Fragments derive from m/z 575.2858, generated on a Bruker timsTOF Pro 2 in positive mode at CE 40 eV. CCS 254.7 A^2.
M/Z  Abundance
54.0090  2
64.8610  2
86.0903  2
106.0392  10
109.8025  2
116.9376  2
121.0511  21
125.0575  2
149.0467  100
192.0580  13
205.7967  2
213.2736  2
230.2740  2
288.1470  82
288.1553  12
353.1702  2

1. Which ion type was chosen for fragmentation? [2M+H]+
2. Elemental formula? C14H17N5O2
3. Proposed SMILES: CC1(CNC(=O)c2nc(-c3cnccn3)no2)CCCC1
